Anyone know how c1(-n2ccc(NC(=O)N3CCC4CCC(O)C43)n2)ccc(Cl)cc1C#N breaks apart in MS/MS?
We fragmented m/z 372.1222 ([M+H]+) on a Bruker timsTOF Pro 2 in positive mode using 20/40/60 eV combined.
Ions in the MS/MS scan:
tall, > 30 %: [126.092 [C7H12NO+] / 154.087 [C8H12NO2+] / 372.123 [C18H19ClN5O2+]]
medium, 5–30 %: [77.039 [C6H5+] / 81.071 [C6H9+] / 82.066 [C5H8N+] / 91.055 [C7H7+] / 93.070 [C7H9+] / 108.082 [C7H10N+] / 109.066 [C7H9O+] / 110.097 [C7H12N+] / 136.076 [C8H10NO+] / 219.044 / 245.023 [C11H6ClN4O+]]
short, ≤ 5 %: [79.055 [C6H7+] / 83.050 [C5H7O+] / 107.050 [C7H7O+] / 111.045 [C6H7O2+] / 128.108 [C7H14NO+] / 354.112 [C18H17ClN5O+]]
Ion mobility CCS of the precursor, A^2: 188.4
